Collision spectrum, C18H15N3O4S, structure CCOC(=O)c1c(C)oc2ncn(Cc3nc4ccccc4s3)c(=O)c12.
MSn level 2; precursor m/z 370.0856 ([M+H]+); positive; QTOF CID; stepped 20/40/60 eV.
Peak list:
mass_to_charge = [104.050,121.011,148.022,150.019,174.025,324.044,326.042,342.054,370.086];
y = [7.7,2.5,100.0,5.4,16.9,70.6,6.0,3.2,26.1];
